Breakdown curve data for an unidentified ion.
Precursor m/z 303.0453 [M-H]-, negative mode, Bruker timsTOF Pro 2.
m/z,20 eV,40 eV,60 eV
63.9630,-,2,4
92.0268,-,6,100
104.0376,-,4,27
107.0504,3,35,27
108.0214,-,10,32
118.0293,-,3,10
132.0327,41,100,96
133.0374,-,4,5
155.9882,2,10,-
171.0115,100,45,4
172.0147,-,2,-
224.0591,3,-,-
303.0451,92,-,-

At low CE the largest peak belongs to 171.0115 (C7H7O3S-); by high CE, 92.0268 (C6H4O-) is largest.
{"fragments": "171.0115 C7H7O3S-, 155.9882 C6H4O3S-, 132.0327 C7H4N2O-, 107.0504 C7H7O-, 104.0376 C6H4N2-, 92.0268 C6H4O-", "formula": "C14H12N2O4S", "smiles": "COc1ccc(S(=O)(=O)Nc2noc3ccccc23)cc1"}
